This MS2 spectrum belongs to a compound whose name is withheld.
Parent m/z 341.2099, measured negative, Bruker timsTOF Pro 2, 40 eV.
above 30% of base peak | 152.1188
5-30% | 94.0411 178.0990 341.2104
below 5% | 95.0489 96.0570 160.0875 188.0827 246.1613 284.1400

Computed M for [M-H]-: 341.2099 + 1.0073 = 342.2172
Against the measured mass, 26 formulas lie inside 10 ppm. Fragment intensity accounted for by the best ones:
C20H29F3O +0.4 ppm, 100%
C18H26N6O +1.1 ppm, 100%
C17H30N2O5 +5.0 ppm, 98%
C22H30O3 -6.8 ppm, 100%
C18H26N6O and C22H30O3 tie on the fragments. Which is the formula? C18H26N6O (+1.1 ppm, RDBE 9).
Proposed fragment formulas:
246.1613 C14H20N3O-, loss of C4H5N3
188.0827 C10H10N3O-, loss of C8H15N3
178.0990 C9H12N3O-, loss of C9H13N3
152.1188 C8H14N3-, loss of C10H11N3O
94.0411 C4H4N3-, loss of C14H21N3O
Substructure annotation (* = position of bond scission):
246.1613 *CCC(CC*)C(=O)Nc1cc(CC(C)(C)C)n[nH]1
188.0827 *C(=O)C1CCN(c2cnccn2)CC1
178.0990 *C(=O)Nc1cc(CC(C)(C)C)n[nH]1
152.1188 *Nc1cc(CC(C)(C)C)n[nH]1
The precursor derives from N-[3-(2,2-dimethylpropyl)-1H-pyrazol-5-yl]-1-(pyrazin-2-yl)piperidine-4-carboxamide (C18H26N6O), SMILES CC(C)(C)Cc1cc(NC(=O)C2CCN(c3cnccn3)CC2)[nH]n1.
